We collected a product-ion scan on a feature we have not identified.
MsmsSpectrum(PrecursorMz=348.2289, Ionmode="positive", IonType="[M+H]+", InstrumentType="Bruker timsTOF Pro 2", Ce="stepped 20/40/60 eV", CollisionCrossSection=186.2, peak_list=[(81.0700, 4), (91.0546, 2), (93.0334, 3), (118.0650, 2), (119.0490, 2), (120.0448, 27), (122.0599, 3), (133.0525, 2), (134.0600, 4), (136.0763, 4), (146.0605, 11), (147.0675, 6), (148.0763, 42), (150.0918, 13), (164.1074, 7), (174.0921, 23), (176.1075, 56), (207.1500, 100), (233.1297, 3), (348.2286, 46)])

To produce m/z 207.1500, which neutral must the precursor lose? C7H11NO2
Formula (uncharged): C19H29N3O3
Please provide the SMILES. CN(CC1CN(CC)c2ccccc2O1)C(=O)NC1CCC(O)CC1
